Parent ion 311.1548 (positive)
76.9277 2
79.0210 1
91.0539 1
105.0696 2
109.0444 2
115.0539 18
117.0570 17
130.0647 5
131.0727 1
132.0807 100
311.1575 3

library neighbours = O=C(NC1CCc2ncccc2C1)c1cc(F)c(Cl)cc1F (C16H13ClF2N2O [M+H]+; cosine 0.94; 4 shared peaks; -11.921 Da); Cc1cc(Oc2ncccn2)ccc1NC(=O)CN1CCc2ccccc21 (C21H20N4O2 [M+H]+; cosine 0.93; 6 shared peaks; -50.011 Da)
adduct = [M+H-H2O]+
formula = C19H21FN2O2
diagnostic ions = 109.0444 = fluorobenzyl
smiles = CC(Cc1ccccc1F)NC(=O)NC1Cc2ccccc2C1O
instrument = Orbitrap ID-X
collision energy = stepped or merged NCE 20/30/60
